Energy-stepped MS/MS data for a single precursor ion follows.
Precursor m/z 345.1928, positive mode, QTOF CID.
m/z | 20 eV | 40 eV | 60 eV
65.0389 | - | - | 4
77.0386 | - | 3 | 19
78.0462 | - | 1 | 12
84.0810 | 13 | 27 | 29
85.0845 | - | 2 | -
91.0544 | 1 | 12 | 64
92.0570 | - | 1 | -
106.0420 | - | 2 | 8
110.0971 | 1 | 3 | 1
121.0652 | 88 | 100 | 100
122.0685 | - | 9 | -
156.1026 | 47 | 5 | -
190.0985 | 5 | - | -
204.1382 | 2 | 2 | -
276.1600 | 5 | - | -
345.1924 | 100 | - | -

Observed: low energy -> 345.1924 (C18H25N4O3+) base peak; high energy -> 121.0652 (C8H9O+) base peak.
ADDUCT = [M+H]+
FRAGMENTS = 156.1026 C8H14NO2+; 121.0652 C8H9O+; 91.0544 C7H7+; 84.0810 C5H10N+; 78.0462 C6H6+; 77.0386 C6H5+
FORMULA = C18H24N4O3
SMILES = COc1cccc(COC(C)C(=O)N2CCCC(n3cncn3)C2)c1
